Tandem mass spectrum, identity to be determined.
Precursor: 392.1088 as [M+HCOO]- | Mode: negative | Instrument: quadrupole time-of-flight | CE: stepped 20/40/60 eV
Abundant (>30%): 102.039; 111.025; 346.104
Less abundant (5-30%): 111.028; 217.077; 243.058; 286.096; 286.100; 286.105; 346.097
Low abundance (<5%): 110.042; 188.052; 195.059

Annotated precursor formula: C18H19FN3O4S-
Empirical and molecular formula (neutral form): C17H18FN3O2S
Moieties: urea; thioether; benzene ring; pyridine; aryl fluoride
Annotation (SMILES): O=C(NCc1cccnc1Oc1cccc(F)c1)N1CCSCC1
